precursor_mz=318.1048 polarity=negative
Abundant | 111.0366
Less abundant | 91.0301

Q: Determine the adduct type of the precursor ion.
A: [M-H]-
Q: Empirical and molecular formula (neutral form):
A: C16H15F2N3O2
Q: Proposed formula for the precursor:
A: C16H14F2N3O2-
Q: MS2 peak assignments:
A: 111.0366 C5H4FN2-; 91.0301 C5H3N2-
Q: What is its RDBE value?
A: 10
Q: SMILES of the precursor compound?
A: O=C(Nc1ccncc1F)NC1CCCOc2cc(F)ccc21
Q: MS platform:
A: Bruker timsTOF Pro 2
Q: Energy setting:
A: 40 eV
Q: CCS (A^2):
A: 175.8
